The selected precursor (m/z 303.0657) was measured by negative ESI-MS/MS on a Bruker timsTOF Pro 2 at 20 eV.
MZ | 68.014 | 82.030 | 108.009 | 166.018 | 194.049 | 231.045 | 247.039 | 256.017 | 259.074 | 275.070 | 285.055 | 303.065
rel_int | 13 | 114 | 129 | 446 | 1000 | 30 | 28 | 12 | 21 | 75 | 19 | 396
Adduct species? [M-H]-. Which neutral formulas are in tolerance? C14H13ClN4O2 (+0.9 ppm), C10H14FN4O4P (-2.3 ppm), C9H19ClFN2O4P (-8.3 ppm); 70 CHNOPSFCl formulas within 10 ppm. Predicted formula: C14H13ClN4O2. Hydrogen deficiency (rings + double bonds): 10. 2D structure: CCn1c(NC(=O)Cc2ccon2)nc2cc(Cl)ccc21.
